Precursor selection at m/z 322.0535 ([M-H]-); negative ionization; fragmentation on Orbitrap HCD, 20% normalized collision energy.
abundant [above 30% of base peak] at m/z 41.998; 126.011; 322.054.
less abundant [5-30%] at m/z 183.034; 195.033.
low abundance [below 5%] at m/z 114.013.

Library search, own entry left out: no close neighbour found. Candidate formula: C13H14ClN5OS. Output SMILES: Cc1nnc(N2CC(NC(=O)Nc3cccc(Cl)c3)C2)s1. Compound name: 1-(3-Chlorophenyl)-3-[1-(5-methyl-1,3,4-thiadiazol-2-yl)azetidin-3-yl]urea.
